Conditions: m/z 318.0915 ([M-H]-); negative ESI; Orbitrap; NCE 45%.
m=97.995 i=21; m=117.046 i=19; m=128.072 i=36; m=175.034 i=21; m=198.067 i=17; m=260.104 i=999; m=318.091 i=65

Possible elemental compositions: C15H17N3O3S (-0.9 ppm), C10H18ClN7OS (+1.8 ppm), C10H20F2NO6P (-2.7 ppm), C9H20Cl2FN5O2 (+3.0 ppm); 30 CHNOPSFCl formulas within 5 ppm
Molecular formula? C15H17N3O3S
Ion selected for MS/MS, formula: C15H16N3O3S-
Report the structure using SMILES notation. O=C(NCC1COCCO1)c1cccc(Nc2nccs2)c1
